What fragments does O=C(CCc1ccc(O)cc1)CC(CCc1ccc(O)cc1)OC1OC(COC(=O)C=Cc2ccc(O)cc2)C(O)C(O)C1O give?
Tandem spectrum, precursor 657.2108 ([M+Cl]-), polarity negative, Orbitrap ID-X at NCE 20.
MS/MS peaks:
Tall: 325.0909 [C15H17O8-]	265.0703 [C13H13O6-]	235.0604 [C12H11O5-]
Medium: 313.0701
